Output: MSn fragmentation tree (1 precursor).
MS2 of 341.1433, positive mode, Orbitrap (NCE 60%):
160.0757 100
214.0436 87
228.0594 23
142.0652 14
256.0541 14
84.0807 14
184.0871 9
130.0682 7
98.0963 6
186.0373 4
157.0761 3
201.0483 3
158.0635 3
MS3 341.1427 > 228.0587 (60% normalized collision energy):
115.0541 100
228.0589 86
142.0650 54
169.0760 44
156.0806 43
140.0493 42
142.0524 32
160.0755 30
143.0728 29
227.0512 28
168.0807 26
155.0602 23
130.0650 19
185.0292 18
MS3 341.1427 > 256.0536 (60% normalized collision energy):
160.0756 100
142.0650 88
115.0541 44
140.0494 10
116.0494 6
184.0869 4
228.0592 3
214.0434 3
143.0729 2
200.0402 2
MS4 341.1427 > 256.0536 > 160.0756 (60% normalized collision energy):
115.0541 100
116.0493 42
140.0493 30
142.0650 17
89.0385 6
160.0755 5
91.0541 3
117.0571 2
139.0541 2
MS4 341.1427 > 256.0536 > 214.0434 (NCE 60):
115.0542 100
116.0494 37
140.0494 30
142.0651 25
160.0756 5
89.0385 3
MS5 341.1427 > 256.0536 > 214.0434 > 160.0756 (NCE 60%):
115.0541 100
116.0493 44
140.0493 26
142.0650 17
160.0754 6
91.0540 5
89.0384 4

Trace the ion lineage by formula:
C18H21N4OS+ -(C6H11NO)-> C12H10N3S+
C18H21N4OS+ -(C5H11N)-> C13H10N3OS+ -(C2H2O)-> C11H8N3S+
Ionization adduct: [M+H]+. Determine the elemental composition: C18H20N4OS. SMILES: Cc1cc2nnc(SCC(=O)N3CCCCC3)n2c2ccccc12.
